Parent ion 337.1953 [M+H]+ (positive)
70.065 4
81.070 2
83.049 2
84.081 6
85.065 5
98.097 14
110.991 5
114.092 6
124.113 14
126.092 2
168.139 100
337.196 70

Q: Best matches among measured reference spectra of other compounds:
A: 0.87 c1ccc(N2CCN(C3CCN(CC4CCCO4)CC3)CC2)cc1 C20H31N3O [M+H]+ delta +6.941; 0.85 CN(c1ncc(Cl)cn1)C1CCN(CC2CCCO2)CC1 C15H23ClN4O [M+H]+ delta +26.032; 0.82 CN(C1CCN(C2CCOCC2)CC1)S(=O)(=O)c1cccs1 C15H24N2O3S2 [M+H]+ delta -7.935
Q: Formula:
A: C18H28N2O2S
Q: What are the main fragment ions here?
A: 168.139 C10H18NO+; 124.113 C8H14N+; 114.092 C6H12NO+; 110.991 C5H3OS+; 98.097 C6H12N+; 85.065 C5H9O+; 84.081 C5H10N+; 70.065 C4H8N+
Q: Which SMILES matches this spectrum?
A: c1ccsc1C(=O)N(CCC)C1CCN(CC2CCCO2)CC1
Q: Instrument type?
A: Bruker timsTOF Pro 2
Q: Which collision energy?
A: stepped 20/40/60 eV
Q: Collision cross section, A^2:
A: 180.5
